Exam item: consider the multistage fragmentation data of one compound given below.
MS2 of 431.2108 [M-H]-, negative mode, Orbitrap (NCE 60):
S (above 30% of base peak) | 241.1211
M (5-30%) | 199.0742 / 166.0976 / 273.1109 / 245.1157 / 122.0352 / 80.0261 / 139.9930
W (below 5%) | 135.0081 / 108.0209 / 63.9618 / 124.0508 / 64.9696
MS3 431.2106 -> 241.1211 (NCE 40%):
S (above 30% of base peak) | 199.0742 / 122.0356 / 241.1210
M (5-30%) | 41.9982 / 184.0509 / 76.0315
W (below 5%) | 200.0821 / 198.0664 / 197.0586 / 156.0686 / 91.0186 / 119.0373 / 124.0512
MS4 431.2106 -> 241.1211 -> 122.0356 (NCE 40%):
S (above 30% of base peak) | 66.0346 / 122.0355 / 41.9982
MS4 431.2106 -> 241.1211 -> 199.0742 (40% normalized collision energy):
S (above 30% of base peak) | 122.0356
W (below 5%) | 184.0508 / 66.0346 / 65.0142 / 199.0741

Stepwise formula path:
C22H31N4O3S- -(C8H16NO2S)-> C14H15N3O- -(C9H11)-> C5H4N3O-
C22H31N4O3S- -(C8H16NO2S)-> C14H15N3O- -(C3H6)-> C11H9N3O-
1. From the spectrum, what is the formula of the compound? C22H32N4O3S
2. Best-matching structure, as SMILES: CCN(C1CCCCC1)S(=O)(=O)c1ccc(C(=O)Nc2cc(C)nn2C(C)C)cc1
